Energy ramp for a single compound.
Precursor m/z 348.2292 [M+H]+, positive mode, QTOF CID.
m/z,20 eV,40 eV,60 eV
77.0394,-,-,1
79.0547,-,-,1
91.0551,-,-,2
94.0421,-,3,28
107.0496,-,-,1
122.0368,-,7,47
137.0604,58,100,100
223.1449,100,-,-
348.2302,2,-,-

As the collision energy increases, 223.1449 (C12H19N2O2+) gives way to 137.0604 (C8H9O2+) as the dominant ion.
Elemental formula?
C19H29N3O3
Library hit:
N-cyclohexyl-4-[(3-hydroxy-4-methoxyphenyl)methyl]piperazine-1-carboxamide
Assigned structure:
COc1ccc(CN2CCN(C(=O)NC3CCCCC3)CC2)cc1O
